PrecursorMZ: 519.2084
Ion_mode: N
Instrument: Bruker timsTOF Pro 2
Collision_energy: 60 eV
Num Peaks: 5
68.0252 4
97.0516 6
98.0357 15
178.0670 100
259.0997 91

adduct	[2M-H]-
formula	C13H13FN4O
precursor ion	C26H25F2N8O2-
fragments	259.0997 C13H12FN4O-; 178.0670 C10H9FNO-; 97.0516 C3H5N4-; 68.0252 C2H2N3-
smiles	O=C(NCc1ncn[nH]1)C1CC1c1ccc(F)cc1
